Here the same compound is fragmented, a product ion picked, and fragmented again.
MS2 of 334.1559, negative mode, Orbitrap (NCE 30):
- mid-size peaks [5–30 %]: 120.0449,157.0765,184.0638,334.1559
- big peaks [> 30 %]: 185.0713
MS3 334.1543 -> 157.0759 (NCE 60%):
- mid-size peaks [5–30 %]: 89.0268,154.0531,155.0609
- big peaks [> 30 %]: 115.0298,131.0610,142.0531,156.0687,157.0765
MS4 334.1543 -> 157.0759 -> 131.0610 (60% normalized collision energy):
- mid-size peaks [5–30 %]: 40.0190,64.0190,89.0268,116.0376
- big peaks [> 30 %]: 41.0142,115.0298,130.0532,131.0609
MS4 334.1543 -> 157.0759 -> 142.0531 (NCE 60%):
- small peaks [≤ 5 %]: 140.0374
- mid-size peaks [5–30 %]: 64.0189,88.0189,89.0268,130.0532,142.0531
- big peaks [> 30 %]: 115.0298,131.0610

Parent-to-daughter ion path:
C20H20N3O2- -(C10H11NO2)-> C10H9N2- -(C2H2)-> C8H7N2-
C20H20N3O2- -(C10H11NO2)-> C10H9N2- -(CH3)-> C9H6N2-
Question: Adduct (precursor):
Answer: [M-H]-
Question: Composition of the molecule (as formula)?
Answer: C20H21N3O2
Question: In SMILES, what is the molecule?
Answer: CCOc1ccc(N2CC(c3nc4ccc(C)cc4[nH]3)CC2=O)cc1
